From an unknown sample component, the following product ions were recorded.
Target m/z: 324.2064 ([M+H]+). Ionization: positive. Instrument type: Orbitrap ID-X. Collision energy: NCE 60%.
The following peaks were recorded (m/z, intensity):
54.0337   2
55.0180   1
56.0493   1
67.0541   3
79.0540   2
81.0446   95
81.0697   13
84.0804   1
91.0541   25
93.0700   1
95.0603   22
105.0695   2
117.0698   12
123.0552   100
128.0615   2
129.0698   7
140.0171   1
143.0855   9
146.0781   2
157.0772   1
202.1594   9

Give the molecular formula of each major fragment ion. 123.0552 C6H7N2O+; 91.0541 C7H7+; 81.0446 C4H5N2+. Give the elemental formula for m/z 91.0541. C7H7+. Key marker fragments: 91.0541 = benzyl/tropylium. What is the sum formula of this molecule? C20H25N3O. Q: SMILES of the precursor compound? C(c1ccccc1)C1CC2CCC(C1)N2C(=O)CCc1ncc[nH]1.
